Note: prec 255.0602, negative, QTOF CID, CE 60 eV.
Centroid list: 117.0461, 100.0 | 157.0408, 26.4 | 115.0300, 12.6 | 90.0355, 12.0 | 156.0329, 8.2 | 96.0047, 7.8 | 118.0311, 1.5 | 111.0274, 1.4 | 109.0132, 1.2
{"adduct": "[M-H]-", "neutral_mass": "256.0670", "precursor_ion": "C14H11N2OS-", "fragments": "157.0408 C9H5N2O-; 117.0461 C7H5N2-; 115.0300 C7H3N2-; 96.0047 C5H4S-; 90.0355 C6H4N-", "formula": "C14H12N2OS", "rdbe": "10", "groups": "amide, nitrile, benzene ring, thiophene", "smiles": "N#Cc1ccc(NC(=O)CCc2ccsc2)cc1"}
